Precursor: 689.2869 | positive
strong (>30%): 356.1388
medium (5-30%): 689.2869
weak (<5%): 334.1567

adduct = [2M+Na]+
formula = C17H20FN3O3
precursor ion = C34H40F2N6NaO6+
instrument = Bruker timsTOF Pro 2
collision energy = 20 eV
ccs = 253.0
